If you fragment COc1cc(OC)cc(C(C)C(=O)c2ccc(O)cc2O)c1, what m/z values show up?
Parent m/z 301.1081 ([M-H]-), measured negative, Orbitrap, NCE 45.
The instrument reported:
peak_mz	rel_int	label
80.0264	8	C5H4O-
91.0186	7	C6H3O-
107.0135	12	C6H3O2-
108.0213	56	C6H4O2-
109.0292	6	C6H5O2-
123.0085	3
135.0085	12	C7H3O3-
135.0450	3	C8H7O2-
136.0162	100	C7H4O3-
153.0191	5
162.0320	2
271.0600	10	C15H11O5-
301.1067	3	C17H17O5-
